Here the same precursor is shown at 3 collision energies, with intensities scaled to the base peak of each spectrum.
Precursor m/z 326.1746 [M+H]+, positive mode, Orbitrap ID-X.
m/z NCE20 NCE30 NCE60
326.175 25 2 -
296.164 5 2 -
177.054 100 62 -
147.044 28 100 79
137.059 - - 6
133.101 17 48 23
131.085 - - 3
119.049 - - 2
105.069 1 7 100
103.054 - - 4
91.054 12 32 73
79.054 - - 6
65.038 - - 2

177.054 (C10H9O3+) rules the low-energy spectrum, and 105.069 (C8H9+) rules the high-energy one.
Label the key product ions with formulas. 177.054 C10H9O3+; 147.044 C9H7O2+; 133.101 C10H13+; 105.069 C8H9+; 91.054 C7H7+. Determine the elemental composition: C20H23NO3. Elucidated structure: CCc1ccc(CCNC(=O)c2ccc(C3(O)COC3)cc2)cc1.
